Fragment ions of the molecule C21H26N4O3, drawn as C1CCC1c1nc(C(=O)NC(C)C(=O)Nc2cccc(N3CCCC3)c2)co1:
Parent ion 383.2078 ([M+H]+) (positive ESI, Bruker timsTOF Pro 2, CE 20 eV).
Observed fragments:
150.0555 5 C8H8NO2+
163.1236 100 C10H15N2+
193.0977 74 C10H13N2O2+
221.0925 23 C11H13N2O3+
383.2083 6 C21H27N4O3+
CCS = 205.7
